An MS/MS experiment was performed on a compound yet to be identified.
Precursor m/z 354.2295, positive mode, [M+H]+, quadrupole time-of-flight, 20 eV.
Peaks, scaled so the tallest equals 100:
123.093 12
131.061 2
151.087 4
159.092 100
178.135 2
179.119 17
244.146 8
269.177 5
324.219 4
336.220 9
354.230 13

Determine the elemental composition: C20H27N5O. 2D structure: c1(C)nn(C)c(C)c1C1OCCC1NCc1nn(CC)c2ccccc12.
